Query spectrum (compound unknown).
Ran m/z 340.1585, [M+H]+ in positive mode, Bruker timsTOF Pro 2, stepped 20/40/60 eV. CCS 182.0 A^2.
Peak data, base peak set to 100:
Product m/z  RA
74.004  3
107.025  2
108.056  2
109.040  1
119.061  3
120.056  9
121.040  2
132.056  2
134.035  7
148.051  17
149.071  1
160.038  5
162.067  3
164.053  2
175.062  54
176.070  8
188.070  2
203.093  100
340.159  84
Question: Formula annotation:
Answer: C15H19F2N5O2
Question: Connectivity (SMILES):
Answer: FC(F)C1CN(C(=O)c2cn(CC)nc2-c2cnn(C)c2)CCO1
